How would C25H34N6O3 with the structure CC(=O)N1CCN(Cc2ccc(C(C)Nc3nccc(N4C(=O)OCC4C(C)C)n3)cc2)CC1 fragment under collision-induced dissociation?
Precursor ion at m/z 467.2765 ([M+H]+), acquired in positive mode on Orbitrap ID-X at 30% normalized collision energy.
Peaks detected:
big peaks [over 30%] at m/z 117.0699.
mid-size peaks [5 to 30%] at m/z 245.1653; 223.1193; 339.1819.
small peaks [up to 5%] at m/z 127.0866.
